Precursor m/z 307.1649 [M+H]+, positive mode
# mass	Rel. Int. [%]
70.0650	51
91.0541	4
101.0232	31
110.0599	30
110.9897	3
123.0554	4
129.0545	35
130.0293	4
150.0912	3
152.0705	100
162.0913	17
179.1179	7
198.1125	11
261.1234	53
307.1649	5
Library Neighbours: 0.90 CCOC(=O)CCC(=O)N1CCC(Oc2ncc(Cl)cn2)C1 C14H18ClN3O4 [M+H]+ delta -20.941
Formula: C16H22N2O4
Fragments: 261.1234 C14H17N2O3+, 198.1125 C10H16NO3+, 162.0913 C10H12NO+, 152.0705 C8H10NO2+, 129.0545 C6H9O3+, 110.0599 C6H8NO+, 101.0232 C4H5O3+, 70.0650 C4H8N+
Diagnostic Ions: 70.0650 = pyrrolinium (proline/pyrrolidine immonium)
Smiles: CCOC(=O)CCC(=O)N1CCC(Oc2ccc(C)cn2)C1
Instrument: Orbitrap ID-X
Collision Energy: NCE 30
